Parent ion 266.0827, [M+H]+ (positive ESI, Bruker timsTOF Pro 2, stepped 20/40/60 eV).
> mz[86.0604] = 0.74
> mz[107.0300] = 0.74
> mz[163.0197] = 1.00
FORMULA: C13H12FNO4
FRAGMENTS: 163.0197 C9H4FO2+; 107.0300 C7H4F+; 86.0604 C4H8NO+
RDBE: 8
SMILES: c1c(F)ccc2oc(C(=O)OCCC(=O)NC)cc12
NAME: 2-(methylcarbamoyl)ethyl 5-fluoro-1-benzofuran-2-carboxylate
